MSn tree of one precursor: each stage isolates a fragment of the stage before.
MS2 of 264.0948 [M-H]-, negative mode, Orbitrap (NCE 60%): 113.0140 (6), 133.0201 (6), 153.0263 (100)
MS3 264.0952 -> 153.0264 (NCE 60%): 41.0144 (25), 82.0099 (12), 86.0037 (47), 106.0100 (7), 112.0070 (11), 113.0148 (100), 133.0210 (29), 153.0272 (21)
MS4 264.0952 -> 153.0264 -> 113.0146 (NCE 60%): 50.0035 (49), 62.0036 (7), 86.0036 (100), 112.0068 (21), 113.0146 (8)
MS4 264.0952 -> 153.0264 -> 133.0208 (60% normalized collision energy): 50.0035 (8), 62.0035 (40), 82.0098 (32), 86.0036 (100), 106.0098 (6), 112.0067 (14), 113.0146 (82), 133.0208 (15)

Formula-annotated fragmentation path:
C13H12F2N3O- -(C6H9NO)-> C7H3F2N2- -(F2H2)-> C7HN2-
C13H12F2N3O- -(C6H9NO)-> C7H3F2N2- -(FH)-> C7H2FN2-
Question: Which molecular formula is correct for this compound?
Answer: C13H13F2N3O
Question: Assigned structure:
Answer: O=C(CCn1cnc2cc(F)c(F)cc21)NC1CC1
